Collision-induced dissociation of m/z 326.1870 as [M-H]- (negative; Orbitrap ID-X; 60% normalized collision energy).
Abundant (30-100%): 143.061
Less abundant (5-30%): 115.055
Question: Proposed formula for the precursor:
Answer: C19H24N3O2-
Question: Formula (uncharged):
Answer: C19H25N3O2
Question: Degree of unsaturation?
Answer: 9
Question: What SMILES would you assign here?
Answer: C(C)(C)CC1CC(NC(=O)c2cn[nH]c2-c2ccccc2)CCO1
